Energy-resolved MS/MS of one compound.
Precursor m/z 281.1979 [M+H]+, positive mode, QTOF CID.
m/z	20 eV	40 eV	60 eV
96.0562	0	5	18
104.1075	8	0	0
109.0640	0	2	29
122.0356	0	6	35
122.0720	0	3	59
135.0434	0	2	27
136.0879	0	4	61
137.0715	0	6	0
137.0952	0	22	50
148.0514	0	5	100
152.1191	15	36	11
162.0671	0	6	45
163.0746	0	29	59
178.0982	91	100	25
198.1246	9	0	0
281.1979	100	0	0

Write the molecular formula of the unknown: C14H24N4O2. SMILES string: CCC(COC)NC(=O)Nc1cnc(C(C)(C)C)nc1.
